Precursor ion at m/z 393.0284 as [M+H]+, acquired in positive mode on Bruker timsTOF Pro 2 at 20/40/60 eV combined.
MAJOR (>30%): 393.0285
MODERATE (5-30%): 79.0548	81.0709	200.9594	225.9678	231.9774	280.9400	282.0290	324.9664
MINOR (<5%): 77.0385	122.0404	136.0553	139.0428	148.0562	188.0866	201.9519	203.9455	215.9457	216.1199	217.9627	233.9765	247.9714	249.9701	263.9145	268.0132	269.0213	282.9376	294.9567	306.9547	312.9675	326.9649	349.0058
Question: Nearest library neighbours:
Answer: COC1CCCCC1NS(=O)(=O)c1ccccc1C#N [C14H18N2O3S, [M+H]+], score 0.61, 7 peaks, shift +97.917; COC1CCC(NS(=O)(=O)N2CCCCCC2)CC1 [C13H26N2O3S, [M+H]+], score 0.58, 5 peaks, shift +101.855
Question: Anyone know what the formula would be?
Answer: C14H18BrFN2O3S
Question: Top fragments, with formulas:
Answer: 324.9664 C9H11BrFN2O3S+, 280.9400 C7H7BrFN2O2S+, 225.9678 C9H6BrFN+, 81.0709 C6H9+, 79.0548 C6H7+
Question: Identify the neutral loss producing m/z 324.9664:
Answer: C5H8
Question: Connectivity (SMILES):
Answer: NS(=O)(=O)c1cc(F)c(N2CCOC3(CCCC3)C2)c(Br)c1
